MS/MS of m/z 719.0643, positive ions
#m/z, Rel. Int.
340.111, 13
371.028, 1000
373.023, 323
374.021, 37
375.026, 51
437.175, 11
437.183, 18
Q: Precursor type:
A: [2M+Na]+
Q: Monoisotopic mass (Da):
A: 348.0369
Q: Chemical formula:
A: C13H17ClN2O3S2
Q: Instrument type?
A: Bruker timsTOF Pro 2
Q: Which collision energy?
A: 40 eV
Q: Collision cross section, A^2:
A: 257.9
